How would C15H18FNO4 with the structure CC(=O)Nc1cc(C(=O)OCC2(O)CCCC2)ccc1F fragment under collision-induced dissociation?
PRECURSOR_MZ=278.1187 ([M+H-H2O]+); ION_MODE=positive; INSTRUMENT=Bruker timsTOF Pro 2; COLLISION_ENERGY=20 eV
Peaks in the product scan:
180.047 (999, C9H7FNO2+), 198.057 (503, C9H9FNO3+), 81.071 (260, C6H9+), 79.055 (47)
Ion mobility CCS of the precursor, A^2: 163.3
